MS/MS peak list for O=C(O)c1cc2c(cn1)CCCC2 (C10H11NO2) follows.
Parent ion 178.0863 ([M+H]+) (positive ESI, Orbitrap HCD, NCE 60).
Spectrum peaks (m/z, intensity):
m/z = 66.0461, abundance = 2
m/z = 77.0383, abundance = 3
m/z = 79.0539, abundance = 19
m/z = 86.0033, abundance = 20
m/z = 91.0539, abundance = 17
m/z = 92.0618, abundance = 10
m/z = 95.0489, abundance = 7
m/z = 103.0540, abundance = 10, ann = C8H7+
m/z = 104.0493, abundance = 12, ann = C7H6N+
m/z = 105.0696, abundance = 92
m/z = 115.0541, abundance = 7, ann = C9H7+
m/z = 117.0571, abundance = 20, ann = C8H7N+
m/z = 130.0650, abundance = 8, ann = C9H8N+
m/z = 131.0729, abundance = 3, ann = C9H9N+
m/z = 132.0807, abundance = 6, ann = C9H10N+
m/z = 150.0913, abundance = 100, ann = C9H12NO+
